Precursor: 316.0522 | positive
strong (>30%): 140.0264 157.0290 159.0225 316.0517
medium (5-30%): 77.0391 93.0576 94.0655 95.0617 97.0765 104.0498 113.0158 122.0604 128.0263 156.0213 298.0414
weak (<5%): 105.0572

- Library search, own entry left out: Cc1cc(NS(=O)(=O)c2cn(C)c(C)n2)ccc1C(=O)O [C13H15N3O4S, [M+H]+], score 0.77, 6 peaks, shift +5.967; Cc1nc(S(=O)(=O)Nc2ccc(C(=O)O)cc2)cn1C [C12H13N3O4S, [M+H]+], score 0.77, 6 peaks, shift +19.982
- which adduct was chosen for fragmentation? [M+H]+
- Monoisotopic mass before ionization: 315.0444
- Formulas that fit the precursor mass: C9H8F2N7O2P (+1.3 ppm), C12H14ClN3O3S (+1.5 ppm), C9H15ClFN3O4S (-2.1 ppm), C13H9N5O3S (+7.3 ppm), C11H11FN3O5P (+9.2 ppm); 69 CHNOPSFCl formulas within 10 ppm
- Neutral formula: C12H14ClN3O3S
- Parent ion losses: H2O (water) to 298.0414
- Determine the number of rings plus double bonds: 7
- Functional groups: alcohol, aniline nitrogen, sulfonamide, benzene ring, imidazole, aryl chloride
- Tentative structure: Cc1nc(S(=O)(=O)Nc2cccc(CO)c2Cl)cn1C
- Instrument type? Bruker timsTOF Pro 2
- Which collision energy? 20/40/60 eV combined
- CCS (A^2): 161.8
